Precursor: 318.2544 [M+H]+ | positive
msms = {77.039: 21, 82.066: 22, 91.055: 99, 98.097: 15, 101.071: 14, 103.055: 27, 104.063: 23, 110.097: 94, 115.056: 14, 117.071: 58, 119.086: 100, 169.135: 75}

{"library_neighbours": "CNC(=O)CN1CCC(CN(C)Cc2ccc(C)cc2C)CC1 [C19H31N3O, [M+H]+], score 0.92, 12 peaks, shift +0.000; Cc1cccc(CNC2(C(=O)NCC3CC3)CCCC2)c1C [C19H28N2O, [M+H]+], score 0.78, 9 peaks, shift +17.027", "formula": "C19H31N3O", "diagnostic_ions": "91.055 = benzyl/tropylium, 77.039 = phenyl", "smiles": "CNC(=O)CN1CCC(CN(C)C(C)c2cccc(C)c2)CC1", "instrument": "Bruker timsTOF Pro 2", "collision_energy": "60 eV", "ccs": "173.7"}
